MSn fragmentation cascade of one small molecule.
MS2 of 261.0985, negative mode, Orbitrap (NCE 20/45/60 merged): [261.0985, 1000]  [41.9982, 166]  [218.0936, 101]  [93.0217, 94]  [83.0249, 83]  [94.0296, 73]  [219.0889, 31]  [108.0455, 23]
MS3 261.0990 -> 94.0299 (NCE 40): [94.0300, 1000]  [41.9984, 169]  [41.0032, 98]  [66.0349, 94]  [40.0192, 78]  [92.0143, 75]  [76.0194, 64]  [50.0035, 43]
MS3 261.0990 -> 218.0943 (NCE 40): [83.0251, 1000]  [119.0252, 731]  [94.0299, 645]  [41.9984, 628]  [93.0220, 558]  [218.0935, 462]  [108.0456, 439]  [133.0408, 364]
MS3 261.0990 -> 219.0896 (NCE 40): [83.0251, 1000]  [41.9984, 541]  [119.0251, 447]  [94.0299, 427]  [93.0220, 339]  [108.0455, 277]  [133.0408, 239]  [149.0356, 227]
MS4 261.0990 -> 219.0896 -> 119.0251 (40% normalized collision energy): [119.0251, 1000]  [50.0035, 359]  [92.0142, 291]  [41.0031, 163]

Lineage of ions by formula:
C12H13N4O3- -(C7H9N3O2)-> C5H4NO-
C12H13N4O3- -(CHNO)-> C11H12N3O2-
C12H13N4O3- -(C2H2O)-> C10H11N4O2- -(C4H8N2O)-> C6H3N2O-
adduct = [M-H]-
formula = C12H14N4O3
smiles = O=C(c1ccc(=O)[nH]c1)N1CCN2C(=O)NCC2C1
